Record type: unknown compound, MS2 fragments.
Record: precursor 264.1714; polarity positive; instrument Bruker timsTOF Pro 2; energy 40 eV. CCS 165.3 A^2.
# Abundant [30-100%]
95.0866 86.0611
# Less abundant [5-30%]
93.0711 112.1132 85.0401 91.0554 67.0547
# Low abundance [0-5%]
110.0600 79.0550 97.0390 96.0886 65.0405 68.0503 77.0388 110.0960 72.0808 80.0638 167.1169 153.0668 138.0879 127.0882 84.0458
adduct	[M+H-H2O]+
formula	C14H23N3O3
smiles	o1nc(C)c(NC(=O)NCC2(O)CCCCC2)c1CC
